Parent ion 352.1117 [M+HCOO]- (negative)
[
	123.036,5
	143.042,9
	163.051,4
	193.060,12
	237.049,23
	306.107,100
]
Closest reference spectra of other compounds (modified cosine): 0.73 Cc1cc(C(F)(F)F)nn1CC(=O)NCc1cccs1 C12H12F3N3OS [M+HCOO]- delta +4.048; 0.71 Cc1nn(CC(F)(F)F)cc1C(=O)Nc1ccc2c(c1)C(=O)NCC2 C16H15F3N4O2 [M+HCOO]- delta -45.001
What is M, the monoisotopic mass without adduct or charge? 307.1144
Formulas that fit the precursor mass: C15H15F2N3O2 (+0.9 ppm), C9H17N5O7 (+2.3 ppm), C20H18ClN (+2.3 ppm), C12H16F3N3O3 (-2.9 ppm), C9H18ClN7O3 (-8.0 ppm); 38 CHNOPSFCl formulas within 10 ppm
What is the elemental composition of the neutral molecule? C12H16F3N3O3
Losses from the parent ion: CH2O2 (formic acid from the adduct) to 306.107
Substructures: amide, alcohol, morpholine, pyrazole, trifluoromethyl
Identify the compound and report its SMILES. O=C(Cn1cc(CCO)c(C(F)(F)F)n1)N1CCOCC1
Record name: 2-[4-(2-hydroxyethyl)-3-(trifluoromethyl)-1H-pyrazol-1-yl]-1-(morpholin-4-yl)ethan-1-one
Which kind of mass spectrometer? Bruker timsTOF Pro 2
CE: 20/40/60 eV combined
CCS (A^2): 169.3
